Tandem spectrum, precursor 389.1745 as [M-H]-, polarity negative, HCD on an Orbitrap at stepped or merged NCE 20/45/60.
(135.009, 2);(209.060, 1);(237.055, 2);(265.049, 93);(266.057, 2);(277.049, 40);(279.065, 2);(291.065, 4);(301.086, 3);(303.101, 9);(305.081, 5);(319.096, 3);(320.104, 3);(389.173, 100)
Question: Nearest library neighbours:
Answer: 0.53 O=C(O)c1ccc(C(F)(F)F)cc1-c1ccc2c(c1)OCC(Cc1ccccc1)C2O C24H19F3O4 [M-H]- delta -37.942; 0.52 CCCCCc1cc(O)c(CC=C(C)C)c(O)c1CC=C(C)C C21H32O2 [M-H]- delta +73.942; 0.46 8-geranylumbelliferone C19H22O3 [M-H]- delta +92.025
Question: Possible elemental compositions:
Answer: C10H25ClF2N10O2 (-0.2 ppm), C13H26F4N6OS (-1.8 ppm), C12H24FN10O2P (+3.2 ppm), C25H26O4 (-3.4 ppm); 51 CHNOPSFCl formulas within 5 ppm
Question: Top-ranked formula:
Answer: C25H26O4
Question: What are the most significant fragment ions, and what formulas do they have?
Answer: 305.081 C19H13O4-; 303.101 C20H15O3-; 301.086 C20H13O3-; 291.065 C18H11O4-; 265.049 C16H9O4-
Question: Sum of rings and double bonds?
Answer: 13
Question: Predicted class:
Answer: Isoflav-2-enes
Question: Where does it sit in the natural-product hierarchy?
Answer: Shikimates and Phenylpropanoids / Isoflavonoids / Isoflavones
Question: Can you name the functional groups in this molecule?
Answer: phenol; benzene ring; prenyl
Question: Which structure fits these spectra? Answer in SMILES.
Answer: CC(C)=CCCC(C)=CCc1cc(-c2coc3cc(O)ccc3c2=O)ccc1O
Question: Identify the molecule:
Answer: Corylifol A
Question: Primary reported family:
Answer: Fabaceae
